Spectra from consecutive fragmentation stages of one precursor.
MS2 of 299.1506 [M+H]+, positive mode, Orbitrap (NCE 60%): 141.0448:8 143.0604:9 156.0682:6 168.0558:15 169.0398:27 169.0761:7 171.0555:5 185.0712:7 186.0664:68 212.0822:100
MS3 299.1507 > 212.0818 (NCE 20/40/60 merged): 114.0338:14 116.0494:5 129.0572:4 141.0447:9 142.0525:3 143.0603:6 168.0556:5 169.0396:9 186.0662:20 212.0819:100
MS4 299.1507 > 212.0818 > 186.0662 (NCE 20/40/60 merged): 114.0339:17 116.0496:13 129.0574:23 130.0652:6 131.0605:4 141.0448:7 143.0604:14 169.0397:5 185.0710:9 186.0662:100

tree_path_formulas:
C16H19N4O2+ -(C4H9NO)-> C12H10N3O+ -(C2H2)-> C10H8N3O+
{"formula": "C16H18N4O2", "smiles": "C1CN(CCn2ncc3c([nH]c4ccccc43)c2=O)CCO1"}
